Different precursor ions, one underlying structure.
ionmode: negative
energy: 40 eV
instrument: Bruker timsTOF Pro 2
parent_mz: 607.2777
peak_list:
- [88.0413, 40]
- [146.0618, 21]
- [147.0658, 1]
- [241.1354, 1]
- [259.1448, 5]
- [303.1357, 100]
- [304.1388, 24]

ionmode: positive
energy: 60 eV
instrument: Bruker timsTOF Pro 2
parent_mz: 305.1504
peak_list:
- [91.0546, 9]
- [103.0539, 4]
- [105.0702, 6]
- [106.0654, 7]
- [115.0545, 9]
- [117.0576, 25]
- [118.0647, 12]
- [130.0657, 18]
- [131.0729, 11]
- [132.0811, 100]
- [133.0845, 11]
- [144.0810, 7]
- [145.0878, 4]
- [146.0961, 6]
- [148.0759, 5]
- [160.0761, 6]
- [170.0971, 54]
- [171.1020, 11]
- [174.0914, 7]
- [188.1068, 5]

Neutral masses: 304.1425 from 607.2777 as [2M-H]-, 304.1431 from 305.1504 as [M+H]+.
Q: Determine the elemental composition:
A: C16H20N2O4
Q: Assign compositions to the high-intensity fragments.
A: from the [M+H]+ precursor, 170.0971 C12H12N+, 132.0811 C9H10N+, 131.0729 C9H9N+, 130.0657 C9H8N+, 117.0576 C8H7N+
Q: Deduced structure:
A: c12ccccc1CCC(=O)N2CCCC(=O)N(C)CC(=O)O
